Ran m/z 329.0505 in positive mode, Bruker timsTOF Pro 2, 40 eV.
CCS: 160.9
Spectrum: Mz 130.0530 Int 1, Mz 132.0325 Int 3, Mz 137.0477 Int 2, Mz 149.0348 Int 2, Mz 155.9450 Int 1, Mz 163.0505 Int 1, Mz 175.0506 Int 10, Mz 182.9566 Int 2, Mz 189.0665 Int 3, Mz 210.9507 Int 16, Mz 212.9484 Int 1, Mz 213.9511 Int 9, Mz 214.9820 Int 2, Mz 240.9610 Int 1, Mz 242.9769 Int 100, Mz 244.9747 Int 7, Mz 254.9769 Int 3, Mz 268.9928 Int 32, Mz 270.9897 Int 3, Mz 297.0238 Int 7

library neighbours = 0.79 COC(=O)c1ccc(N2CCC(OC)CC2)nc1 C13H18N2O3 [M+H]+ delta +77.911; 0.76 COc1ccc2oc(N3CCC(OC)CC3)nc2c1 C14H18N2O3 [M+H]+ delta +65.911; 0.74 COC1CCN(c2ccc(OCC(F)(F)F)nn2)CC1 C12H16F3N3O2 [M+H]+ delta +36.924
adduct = [M+H]+
formula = C13H17BrN2O3
groups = ester; methoxy; pyridine; piperidine; aryl bromide
smiles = COC(=O)c1ccnc(N2CCC(OC)CC2)c1Br
